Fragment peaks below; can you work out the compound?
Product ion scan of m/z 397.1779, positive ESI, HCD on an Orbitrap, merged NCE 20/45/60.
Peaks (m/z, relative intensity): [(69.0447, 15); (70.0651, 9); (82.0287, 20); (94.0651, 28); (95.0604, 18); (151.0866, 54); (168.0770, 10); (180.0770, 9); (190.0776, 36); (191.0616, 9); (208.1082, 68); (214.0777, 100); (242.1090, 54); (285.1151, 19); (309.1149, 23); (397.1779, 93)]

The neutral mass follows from [M+H]+ as 397.1779 - 1.0073 = 396.1706 Da.
Of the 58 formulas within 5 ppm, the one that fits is C20H21FN6O2 (-1.0 ppm, RDBE 13).
Observed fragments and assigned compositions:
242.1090 C14H13FN3+, loss of C6H9N3O2
214.0777 C12H9FN3+, loss of C8H13N3O2
208.1082 C10H14N3O2+, loss of C10H8FN3
190.0776 C10H9FN3+, loss of C10H13N3O2
168.0770 C7H10N3O2+, loss of C13H12FN3
95.0604 C5H7N2+, loss of C15H15FN4O2
70.0651 C4H8N+, loss of C16H14FN5O2; pyrrolinium (proline/pyrrolidine immonium)
Likely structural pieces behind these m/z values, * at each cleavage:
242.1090 *CCC(C*)Nc1nccc(-c2ccccc2F)n1
208.1082 *C1CCN(c2cc(=O)n(C)c(=O)n2C)C1
190.0776 *Nc1nccc(-c2ccccc2F)n1
70.0651 *C1CCN(*)C1
Formula C20H21FN6O2 - structure Cn1c(N2CCC(Nc3nccc(-c4ccccc4F)n3)C2)cc(=O)n(C)c1=O.
